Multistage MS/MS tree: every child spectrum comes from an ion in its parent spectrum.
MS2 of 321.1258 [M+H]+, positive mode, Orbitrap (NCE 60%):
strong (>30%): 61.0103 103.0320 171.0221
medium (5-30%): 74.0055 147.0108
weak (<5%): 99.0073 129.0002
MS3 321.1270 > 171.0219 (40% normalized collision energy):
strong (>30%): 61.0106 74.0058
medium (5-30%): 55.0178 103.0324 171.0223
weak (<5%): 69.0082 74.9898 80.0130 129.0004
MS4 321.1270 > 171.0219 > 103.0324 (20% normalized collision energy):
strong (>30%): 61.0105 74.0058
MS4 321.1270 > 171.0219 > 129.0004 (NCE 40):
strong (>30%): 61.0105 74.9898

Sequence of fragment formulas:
C16H21N2O3S+ -(C10H14O)-> C6H7N2O2S+ -(CH2N2)-> C5H5O2S+
FORMULA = C16H20N2O3S
SMILES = CCCOc1ccc(Cc2c(O)nc(SC)[nH]c2=O)cc1C
NAME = 5-(3-methyl-4-propoxybenzyl)-2-(methylsulfanyl)-4,6-pyrimidinediol
